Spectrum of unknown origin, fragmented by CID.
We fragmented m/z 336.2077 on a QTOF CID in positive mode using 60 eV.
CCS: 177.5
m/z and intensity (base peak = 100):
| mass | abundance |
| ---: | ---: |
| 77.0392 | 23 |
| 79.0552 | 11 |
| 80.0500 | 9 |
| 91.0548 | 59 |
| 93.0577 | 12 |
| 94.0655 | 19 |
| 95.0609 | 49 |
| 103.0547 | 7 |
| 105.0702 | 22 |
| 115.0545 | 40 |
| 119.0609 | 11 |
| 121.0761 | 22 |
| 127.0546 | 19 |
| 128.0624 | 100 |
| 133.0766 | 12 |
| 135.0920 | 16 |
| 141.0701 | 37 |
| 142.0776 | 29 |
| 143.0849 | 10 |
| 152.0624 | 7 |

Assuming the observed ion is [M+H]+, M is 336.2077 - 1.0073 = 335.2004 Da.
Taking C21H25N3O from the 19 candidates at 10 ppm (+2.0 ppm error, RDBE 11).
Subformula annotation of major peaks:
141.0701 C11H9+, loss of C10H17N3O
128.0624 C10H8+, loss of C11H18N3O
115.0545 C9H7+, loss of C12H19N3O
95.0609 C5H7N2+, loss of C16H19NO
91.0548 C7H7+, loss of C14H19N3O
Give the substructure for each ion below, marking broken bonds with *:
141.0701 *C1CCC(*)(c2ccccc2)C1
95.0609 *Cc1cnn(C)c1
Result: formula C21H25N3O, SMILES Cn1cc(CC2CN(C(=O)C3C4CCC3(c3ccccc3)C4)C2)cn1
